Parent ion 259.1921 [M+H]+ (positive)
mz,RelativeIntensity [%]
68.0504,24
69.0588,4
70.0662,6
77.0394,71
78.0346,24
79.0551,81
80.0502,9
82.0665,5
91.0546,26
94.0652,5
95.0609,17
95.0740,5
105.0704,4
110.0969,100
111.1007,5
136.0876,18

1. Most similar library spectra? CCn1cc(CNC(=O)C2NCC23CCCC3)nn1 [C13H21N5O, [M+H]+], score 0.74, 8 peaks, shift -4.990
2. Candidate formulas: C15H22N4 (+1.5 ppm), C14H27ClN2 (-5.6 ppm), C14H26O4 (+6.6 ppm); 4 CHNOPSFCl formulas within 10 ppm
3. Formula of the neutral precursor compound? C15H22N4
4. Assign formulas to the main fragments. 136.0876 C7H10N3+; 110.0969 C7H12N+; 95.0609 C5H7N2+; 91.0546 C7H7+; 80.0502 C5H6N+; 79.0551 C6H7+; 77.0394 C6H5+; 68.0504 C4H6N+
5. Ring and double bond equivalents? 7
6. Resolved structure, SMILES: C1CCC(NCC2CC3C=CC2C3)c2nnc(C)n21
7. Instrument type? Bruker timsTOF Pro 2
8. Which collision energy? 60 eV
9. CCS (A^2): 166.0
